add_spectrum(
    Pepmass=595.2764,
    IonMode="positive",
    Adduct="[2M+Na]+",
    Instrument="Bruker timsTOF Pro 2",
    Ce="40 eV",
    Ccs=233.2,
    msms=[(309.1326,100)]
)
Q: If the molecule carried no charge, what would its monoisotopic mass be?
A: 286.1430
Q: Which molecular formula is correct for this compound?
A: C15H18N4O2
Q: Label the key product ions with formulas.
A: 309.1326 C15H18N4NaO2+
